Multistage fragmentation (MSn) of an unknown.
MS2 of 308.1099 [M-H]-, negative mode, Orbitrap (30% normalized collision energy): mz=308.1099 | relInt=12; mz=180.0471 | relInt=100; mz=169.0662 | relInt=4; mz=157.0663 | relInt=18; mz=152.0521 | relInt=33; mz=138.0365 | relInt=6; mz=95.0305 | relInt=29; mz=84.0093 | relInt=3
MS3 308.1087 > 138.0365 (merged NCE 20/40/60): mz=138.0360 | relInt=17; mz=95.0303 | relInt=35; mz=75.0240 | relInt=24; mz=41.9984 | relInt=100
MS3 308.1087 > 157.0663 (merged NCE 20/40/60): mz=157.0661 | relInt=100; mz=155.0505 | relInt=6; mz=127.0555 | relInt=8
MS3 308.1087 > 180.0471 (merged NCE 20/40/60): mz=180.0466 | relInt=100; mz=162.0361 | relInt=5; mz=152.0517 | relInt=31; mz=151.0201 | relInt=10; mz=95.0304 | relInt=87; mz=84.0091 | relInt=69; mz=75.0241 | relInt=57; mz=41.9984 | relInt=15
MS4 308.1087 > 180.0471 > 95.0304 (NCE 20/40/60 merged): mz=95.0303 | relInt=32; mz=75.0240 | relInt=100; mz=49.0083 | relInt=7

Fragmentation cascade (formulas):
C19H15FNO2- -(C12H10O)-> C7H5FNO-
C19H15FNO2- -(C8H6FNO)-> C11H9O-
C19H15FNO2- -(C10H8)-> C9H7FNO2- -(C3H3NO2)-> C6H4F-
Molecular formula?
C19H16FNO2
Enter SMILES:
c1ccc2cccc(C(O)CNC(=O)c3cccc(F)c3)c2c1
